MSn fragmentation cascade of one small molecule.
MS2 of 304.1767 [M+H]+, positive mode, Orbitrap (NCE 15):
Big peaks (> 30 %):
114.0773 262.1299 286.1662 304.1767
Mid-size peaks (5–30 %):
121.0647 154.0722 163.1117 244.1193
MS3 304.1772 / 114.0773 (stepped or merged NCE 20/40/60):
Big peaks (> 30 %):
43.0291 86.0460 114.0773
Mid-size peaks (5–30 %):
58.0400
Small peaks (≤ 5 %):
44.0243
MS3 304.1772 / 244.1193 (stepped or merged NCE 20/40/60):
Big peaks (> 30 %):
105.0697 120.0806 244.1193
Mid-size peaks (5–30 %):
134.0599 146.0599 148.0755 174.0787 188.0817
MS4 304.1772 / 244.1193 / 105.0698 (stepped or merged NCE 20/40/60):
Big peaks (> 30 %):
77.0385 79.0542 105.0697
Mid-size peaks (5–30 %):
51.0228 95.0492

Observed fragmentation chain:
C15H22N5O2+, minus C12H14O2 gives C3H8N5+
C15H22N5O2+, minus C3H8O gives C12H14N5O+, minus C4H5N5O gives C8H9+
Q: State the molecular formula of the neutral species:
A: C15H21N5O2
Q: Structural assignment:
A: CCn1nnc(NC(=O)COc2cc(C)ccc2C(C)C)n1
